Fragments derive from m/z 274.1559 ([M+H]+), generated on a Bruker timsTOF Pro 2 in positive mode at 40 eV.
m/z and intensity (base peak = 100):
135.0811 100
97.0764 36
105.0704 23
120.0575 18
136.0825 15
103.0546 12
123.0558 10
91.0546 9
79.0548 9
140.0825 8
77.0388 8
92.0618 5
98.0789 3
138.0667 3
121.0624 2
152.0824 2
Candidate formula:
C15H19N3O2
Annotated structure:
C(=O)(NCc1ccc(C)c(OC)c1)c1cc(C)nn1C
